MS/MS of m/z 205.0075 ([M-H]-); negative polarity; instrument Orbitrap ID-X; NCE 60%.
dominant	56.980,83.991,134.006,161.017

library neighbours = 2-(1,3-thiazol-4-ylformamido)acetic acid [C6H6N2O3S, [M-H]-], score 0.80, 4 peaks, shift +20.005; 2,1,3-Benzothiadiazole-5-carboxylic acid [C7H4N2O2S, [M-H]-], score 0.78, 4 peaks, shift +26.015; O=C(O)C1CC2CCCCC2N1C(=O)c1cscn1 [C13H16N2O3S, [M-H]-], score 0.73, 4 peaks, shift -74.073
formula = C9H6N2O2S
smiles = O=C(O)c1ccc(-c2cscn2)nc1
